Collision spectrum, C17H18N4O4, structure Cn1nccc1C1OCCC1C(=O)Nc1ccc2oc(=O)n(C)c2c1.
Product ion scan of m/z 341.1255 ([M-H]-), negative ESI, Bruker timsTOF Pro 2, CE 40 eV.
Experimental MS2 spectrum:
faint [up to 5%]: 67.0198 119.0622 106.0552 161.0357 85.0306 81.0465 311.1143 148.0287 108.0461. moderate [5 to 30%]: 149.0357 121.0770 341.1279. intense [over 30%]: 163.0514 135.0570.
